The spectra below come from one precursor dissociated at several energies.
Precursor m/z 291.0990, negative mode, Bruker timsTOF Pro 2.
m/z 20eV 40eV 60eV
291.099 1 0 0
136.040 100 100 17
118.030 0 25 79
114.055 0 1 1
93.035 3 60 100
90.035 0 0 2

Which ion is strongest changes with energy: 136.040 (C7H6NO2-) at the low end, 93.035 (C6H5O-) at the high end.
{"adduct": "[M-H]-", "fragments": "136.040 C7H6NO2-, 118.030 C7H4NO-, 93.035 C6H5O-", "formula": "C14H16N2O5", "smiles": "NC(=O)c1ccc(OCC(=O)N2CCCC2C(=O)O)cc1"}
